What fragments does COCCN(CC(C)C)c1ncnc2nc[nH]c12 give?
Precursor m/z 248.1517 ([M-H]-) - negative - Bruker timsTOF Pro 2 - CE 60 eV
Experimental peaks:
high (30-100%): 117.021 [C5HN4-]	144.031 [C6H2N5-]	158.047 [C7H4N5-]
mid (5-30%): 90.010	92.026	119.036 [C5H3N4-]	133.040	134.044	146.047 [C6H4N5-]
low (0-5%): 65.015	107.036	131.037 [C6H3N4-]	132.031 [C5H2N5-]	160.061 [C7H6N5-]
